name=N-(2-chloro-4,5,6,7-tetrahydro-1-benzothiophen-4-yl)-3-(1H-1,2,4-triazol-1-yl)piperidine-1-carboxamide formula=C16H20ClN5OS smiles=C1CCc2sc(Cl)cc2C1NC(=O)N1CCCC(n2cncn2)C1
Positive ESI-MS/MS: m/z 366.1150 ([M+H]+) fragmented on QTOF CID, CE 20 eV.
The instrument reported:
# Product m/z;intensity
84.0818;0.32
127.0874;0.21
171.0034;1.00
179.0937;0.14
196.1198;0.66
297.0830;0.29
366.1160;0.31
Collision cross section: 176.4
